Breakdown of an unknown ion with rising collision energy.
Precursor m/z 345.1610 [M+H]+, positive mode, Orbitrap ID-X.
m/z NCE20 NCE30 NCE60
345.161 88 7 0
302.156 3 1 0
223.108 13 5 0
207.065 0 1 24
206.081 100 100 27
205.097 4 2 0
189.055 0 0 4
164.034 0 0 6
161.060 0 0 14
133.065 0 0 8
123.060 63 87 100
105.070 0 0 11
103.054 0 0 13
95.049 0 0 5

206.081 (C11H12NO3+) dominates at low energy and 123.060 (C8H8F+) at high energy.
Anyone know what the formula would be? C19H21FN2O3. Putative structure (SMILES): Cc1ccc(CNC(=O)c2coc3c2C(=O)NCC(C)(C)C3)cc1F.
